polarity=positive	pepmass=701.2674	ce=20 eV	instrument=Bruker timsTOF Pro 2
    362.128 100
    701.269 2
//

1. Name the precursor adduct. [2M+Na]+
2. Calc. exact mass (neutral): 339.1383
3. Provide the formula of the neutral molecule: C19H18FN3O2
4. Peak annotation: 362.128 C19H18FN3NaO2+
